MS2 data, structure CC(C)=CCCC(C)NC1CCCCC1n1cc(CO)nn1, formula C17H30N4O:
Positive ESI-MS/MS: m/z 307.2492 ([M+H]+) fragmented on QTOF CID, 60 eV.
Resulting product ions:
67.055 4
69.070 13
72.045 3
77.039 25
79.055 77
80.050 9
81.070 100
91.055 5
93.070 4
94.066 5
95.086 31
96.081 4
98.097 52
106.065 7
134.097 7
151.123 32
CCS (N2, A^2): 177.0
